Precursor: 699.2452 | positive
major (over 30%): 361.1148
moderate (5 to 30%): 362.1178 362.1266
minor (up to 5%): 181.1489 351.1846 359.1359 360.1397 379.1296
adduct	[2M+Na]+
neutral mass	338.1267
formula	C19H18N2O4
instrument	Bruker timsTOF Pro 2
collision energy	20/40/60 eV combined
ccs	266.2
